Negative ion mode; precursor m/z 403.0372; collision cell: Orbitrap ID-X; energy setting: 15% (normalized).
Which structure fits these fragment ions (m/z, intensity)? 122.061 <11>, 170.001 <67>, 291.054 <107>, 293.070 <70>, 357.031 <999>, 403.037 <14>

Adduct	[M+HCOO]-
Fragments	357.031 C14H14ClN2O5S-, 293.070 C14H14ClN2O3-, 291.054 C14H12ClN2O3-, 170.001 C7H5ClNO2-
Formula	C14H15ClN2O5S
Smiles	NC(=O)C1CCS(=O)(=O)C12CN(C(=O)c1ccc(Cl)c(O)c1)C2
